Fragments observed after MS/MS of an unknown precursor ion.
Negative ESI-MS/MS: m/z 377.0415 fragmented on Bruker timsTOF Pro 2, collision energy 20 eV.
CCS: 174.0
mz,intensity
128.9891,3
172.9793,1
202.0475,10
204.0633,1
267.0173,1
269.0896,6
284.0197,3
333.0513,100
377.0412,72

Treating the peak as [M-H]- leaves a neutral of 377.0415 + 1.0073 = 378.0488 Da.
formula_candidates=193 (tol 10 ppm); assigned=C17H12F2N2O4S; error=+0.5 ppm; rdbe=12
Fragment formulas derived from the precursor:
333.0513 C16H11F2N2O2S-, loss of carbon dioxide (CO2)
202.0475 C12H6F2N-, loss of C5H5NO4S
128.9891 C4H3NO2S-, loss of C13H8F2NO2
Result: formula C17H12F2N2O4S, SMILES O=C(O)c1cc(S(=O)(=O)Nc2ccc(F)cc2-c2ccc(F)cc2)c[nH]1
